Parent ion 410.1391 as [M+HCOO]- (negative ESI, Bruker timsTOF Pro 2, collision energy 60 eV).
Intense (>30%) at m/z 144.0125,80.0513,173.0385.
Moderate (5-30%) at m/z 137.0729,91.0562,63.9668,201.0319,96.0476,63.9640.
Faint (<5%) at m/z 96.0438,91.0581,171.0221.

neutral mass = 365.1409
precursor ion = C18H24N3O6S-
formula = C17H23N3O4S
rdbe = 8
groups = amide; alcohol; sulfonamide; benzene ring
smiles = CNC(=O)c1cc(S(=O)(=O)N(C)CC(O)Cc2ccccc2)cn1C
